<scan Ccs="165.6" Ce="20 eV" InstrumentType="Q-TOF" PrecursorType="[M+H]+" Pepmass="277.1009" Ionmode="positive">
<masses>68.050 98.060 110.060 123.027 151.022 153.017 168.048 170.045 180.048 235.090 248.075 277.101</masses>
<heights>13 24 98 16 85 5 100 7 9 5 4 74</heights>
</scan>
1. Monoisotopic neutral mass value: 276.0932
2. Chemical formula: C14H16N2O2S
3. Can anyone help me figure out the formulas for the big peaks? 235.090 C12H15N2OS+, 180.048 C9H10NOS+, 168.048 C8H10NOS+, 151.022 C8H7OS+, 123.027 C7H7S+, 110.060 C6H8NO+, 98.060 C5H8NO+, 68.050 C4H6N+
4. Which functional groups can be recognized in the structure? amide, thiophene
5. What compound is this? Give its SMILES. Cc1noc(C)c1CNC(=O)c1sccc1C1CC1
